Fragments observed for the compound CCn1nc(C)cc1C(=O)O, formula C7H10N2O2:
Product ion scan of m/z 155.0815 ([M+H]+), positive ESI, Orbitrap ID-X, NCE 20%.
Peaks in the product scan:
m/z: 127.050 155.081 109.039 111.091 83.060
Rel. Int.: 999 871 662 65 27
